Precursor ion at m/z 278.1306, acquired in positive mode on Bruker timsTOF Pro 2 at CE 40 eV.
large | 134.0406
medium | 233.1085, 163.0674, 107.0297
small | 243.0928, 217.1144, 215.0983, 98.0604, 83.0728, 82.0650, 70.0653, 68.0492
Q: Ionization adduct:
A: [M+H]+
Q: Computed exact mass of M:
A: 277.1227
Q: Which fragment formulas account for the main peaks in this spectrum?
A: 243.0928 C14H12FN2O+; 233.1085 C13H14FN2O+; 163.0674 C9H8FN2+; 134.0406 C8H5FN+; 107.0297 C7H4F+
Q: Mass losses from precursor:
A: CH3NO (formamide (or NH3 + CO)) to 233.1085
Q: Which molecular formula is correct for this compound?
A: C14H16FN3O2
Q: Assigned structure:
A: C(N)(=O)C1(O)CCCN(Cc2cc(C#N)ccc2F)C1
Q: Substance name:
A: 1-[(5-cyano-2-fluorophenyl)methyl]-3-hydroxypiperidine-3-carboxamide
